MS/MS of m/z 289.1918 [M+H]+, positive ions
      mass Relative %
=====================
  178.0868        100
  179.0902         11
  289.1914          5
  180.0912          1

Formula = C17H24N2O2
Precursor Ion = C17H25N2O2+
Fragments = 178.0868 C10H12NO2+
Smiles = COc1ccc(CNC2CC3CCC2C3)cc1NC(C)=O
Instrument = Bruker timsTOF Pro 2
Collision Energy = 20 eV
Ccs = 175.3
